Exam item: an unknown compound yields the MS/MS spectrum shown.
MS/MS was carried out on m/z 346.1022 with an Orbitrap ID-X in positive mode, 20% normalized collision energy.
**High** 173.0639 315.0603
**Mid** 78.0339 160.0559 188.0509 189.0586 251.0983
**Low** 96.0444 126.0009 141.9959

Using [M+H]+, the arithmetic 346.1022 - 1.0073 gives 345.0949 Da for M.
formula_candidates=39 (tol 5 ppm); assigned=C17H16FN3O2S; error=+0.6 ppm; rdbe=11
My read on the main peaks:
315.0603 C16H12FN2O2S+, loss of methylamine (CH5N)
160.0559 C10H7FN+, loss of C7H10N2O2S
141.9959 C5H4NO2S+, loss of C12H13FN2
126.0009 C5H4NOS+, loss of C12H13FN2O
78.0339 C5H4N+, loss of C12H13FN2O2S
Fragmentation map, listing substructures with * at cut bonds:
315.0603 *Cc1cc(-c2ccccc2F)n(S(=O)(=O)c2cccnc2)c1
160.0559 *c1cc(-c2ccccc2F)n(*)c1
141.9959 *S(=O)(=O)c1cccnc1
78.0339 *c1cccnc1
Solution: Vonoprazan (C17H16FN3O2S), SMILES c1(-c2ccccc2F)cc(CNC)cn1S(=O)(=O)c1cccnc1.
Is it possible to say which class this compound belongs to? Substituted pyrroles
